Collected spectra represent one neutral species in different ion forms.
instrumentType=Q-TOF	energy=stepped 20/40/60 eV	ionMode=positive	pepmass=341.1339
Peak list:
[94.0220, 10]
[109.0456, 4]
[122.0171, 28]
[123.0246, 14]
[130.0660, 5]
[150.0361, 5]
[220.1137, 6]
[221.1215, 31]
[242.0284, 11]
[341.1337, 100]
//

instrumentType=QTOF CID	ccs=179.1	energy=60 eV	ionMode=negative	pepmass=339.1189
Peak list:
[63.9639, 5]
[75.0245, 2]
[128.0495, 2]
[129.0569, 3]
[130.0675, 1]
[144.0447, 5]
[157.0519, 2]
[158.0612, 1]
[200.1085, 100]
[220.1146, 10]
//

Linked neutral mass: 340.1266 from 341.1339 as [M+H]+; 340.1262 from 339.1189 as [M-H]-
1. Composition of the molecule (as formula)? C16H21FN2O3S
2. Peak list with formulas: from the [M+H]+ precursor, 242.0284 C10H9FNO3S+; 220.1137 C13H15FNO+; 123.0246 C7H4FO+; 122.0171 C7H3FO+; 94.0220 C6H3F+
3. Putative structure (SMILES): O=C(c1ccc(F)c(S(=O)(=O)NC2CC2)c1)N1CCCCCC1
